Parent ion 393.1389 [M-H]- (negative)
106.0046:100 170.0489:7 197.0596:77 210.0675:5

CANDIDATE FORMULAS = C21H22N4O2S (-0.4 ppm), C21H19F5N2 (-1.7 ppm), C14H19FN10OS (+3.5 ppm), C16H20ClFN8O (+7.4 ppm), C16H20F2N8S (-9.6 ppm); 145 CHNOPSFCl formulas within 10 ppm
FORMULA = C21H22N4O2S
SMILES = c1(C(CNc2oc(-c3ccc(C)cc3)nc2C#N)N2CCOCC2)cccs1
NAME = 2-(4-methylphenyl)-5-{[2-(morpholin-4-yl)-2-(thiophen-2-yl)ethyl]amino}-1,3-oxazole-4-carbonitrile
INSTRUMENT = Bruker timsTOF Pro 2
COLLISION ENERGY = 60 eV
CCS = 203.5
